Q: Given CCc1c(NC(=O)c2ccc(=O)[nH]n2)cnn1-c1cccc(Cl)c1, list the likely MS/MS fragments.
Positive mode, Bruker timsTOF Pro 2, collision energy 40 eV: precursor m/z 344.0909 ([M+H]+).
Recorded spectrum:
add_peak(97.0401, 20) [C4H5N2O+]; add_peak(123.0194, 40) [C5H3N2O2+]; add_peak(166.0427, 51); add_peak(170.0826, 17); add_peak(205.0536, 24) [C11H10ClN2+]; add_peak(222.0799, 18) [C11H13ClN3+];
add_peak(230.0489, 28) [C12H9ClN3+]; add_peak(248.0590, 100) [C12H11ClN3O+]
Ion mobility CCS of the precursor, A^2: 185.7
